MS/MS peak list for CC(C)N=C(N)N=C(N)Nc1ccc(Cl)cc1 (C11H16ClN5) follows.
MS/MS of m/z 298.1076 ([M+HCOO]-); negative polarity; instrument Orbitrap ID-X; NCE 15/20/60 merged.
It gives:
41.014 20
44.998 100
83.061 21
125.083 53
126.011 18
151.006 10
168.033 47
252.101 48
